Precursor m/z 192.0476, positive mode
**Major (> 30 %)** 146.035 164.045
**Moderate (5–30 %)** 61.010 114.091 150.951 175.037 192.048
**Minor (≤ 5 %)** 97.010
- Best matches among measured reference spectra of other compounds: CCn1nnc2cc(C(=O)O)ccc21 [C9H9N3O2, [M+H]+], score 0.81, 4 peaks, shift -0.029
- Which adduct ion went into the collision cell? [M+H-H2O]+
- Monoisotopic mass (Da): 209.0510
- Formulas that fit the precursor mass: C10H11NO2S (-0.8 ppm), C8H5F2N5 (-2.0 ppm), C5H12ClN5S (+3.3 ppm), C7H9F2NO4 (+4.4 ppm)
- Composition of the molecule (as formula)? C10H11NO2S
- Candidate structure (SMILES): O=C(O)c1sc(C2CC2)nc1C1CC1
- Best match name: dicyclopropyl-1,3-thiazole-5-carboxylic acid
- Instrument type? Orbitrap ID-X
- Energy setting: 20% (normalized)
